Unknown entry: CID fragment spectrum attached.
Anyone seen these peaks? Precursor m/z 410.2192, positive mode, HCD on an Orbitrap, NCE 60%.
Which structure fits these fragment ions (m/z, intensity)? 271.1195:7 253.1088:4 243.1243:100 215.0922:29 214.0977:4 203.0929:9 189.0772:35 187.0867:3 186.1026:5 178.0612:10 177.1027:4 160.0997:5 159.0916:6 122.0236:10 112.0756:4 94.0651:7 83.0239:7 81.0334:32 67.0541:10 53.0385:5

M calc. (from [M+H]+): 410.2192 - 1.0073 = 409.2119 Da
Candidates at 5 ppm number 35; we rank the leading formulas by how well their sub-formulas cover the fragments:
C22H27N5O3 +1.3 ppm, 100%
C17H28ClN9O +3.4 ppm, 98%
C16H28N9O2P +3.8 ppm, 98%
C19H28FN5O4 -1.5 ppm, 96%
C18H31F3N3O2P +3.2 ppm, 91%
The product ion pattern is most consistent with C22H27N5O3 (mass error +1.3 ppm, RDBE 12).
What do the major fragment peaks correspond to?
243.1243 C13H15N4O+, loss of C9H13NO2
215.0922 C11H11N4O+, loss of C11H17NO2
203.0929 C10H11N4O+, loss of C12H17NO2
189.0772 C9H9N4O+, loss of C13H19NO2
94.0651 C6H8N+, loss of C16H20N4O3
81.0334 C5H5O+, loss of C17H23N5O2
67.0541 C5H7+, loss of C17H21N5O3
Annotated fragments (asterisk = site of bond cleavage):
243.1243 *C1CCCN(c2ccc(-c3nc(C)no3)cn2)C1
81.0334 *Cc1ccco1
The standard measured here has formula C22H27N5O3 and structure Cc1noc(-c2ccc(N3CCCC(C(=O)NC(C)CCc4ccco4)C3)nc2)n1.
